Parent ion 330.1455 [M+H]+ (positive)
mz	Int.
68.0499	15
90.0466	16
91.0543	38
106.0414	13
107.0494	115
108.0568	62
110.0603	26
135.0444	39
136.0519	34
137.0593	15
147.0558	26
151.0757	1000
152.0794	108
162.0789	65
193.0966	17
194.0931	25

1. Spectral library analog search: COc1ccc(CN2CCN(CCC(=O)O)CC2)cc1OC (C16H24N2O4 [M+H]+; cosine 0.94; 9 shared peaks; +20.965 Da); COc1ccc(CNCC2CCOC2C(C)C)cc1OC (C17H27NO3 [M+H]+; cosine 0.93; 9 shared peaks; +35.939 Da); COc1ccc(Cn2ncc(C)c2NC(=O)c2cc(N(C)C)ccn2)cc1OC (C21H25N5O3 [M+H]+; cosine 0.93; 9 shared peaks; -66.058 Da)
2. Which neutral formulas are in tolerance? C17H19N3O4 (+2.0 ppm), C15H16FN7O (-5.5 ppm), C11H28N3O2PS2 (+6.6 ppm), C13H25ClFNO5 (-7.0 ppm); 46 CHNOPSFCl formulas within 10 ppm
3. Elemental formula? C17H19N3O4
4. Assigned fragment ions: 162.0789 C9H10N2O+, 151.0757 C9H11O2+, 135.0444 C8H7O2+, 107.0494 C7H7O+, 91.0543 C7H7+
5. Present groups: methoxy, benzene ring
6. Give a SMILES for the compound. COc1ccc(Cc2noc(Cc3c(C)noc3C)n2)cc1OC
7. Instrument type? Bruker timsTOF Pro 2
8. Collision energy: 40 eV
9. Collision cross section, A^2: 167.6
